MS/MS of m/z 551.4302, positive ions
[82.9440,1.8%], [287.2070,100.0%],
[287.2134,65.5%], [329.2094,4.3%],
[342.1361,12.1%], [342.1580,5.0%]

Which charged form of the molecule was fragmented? [2M+Na]+. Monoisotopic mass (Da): 264.2202. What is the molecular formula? C16H28N2O. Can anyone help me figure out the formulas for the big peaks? 287.2070 C16H28N2NaO+. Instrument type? Bruker timsTOF Pro 2. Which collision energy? 20 eV. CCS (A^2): 252.6.
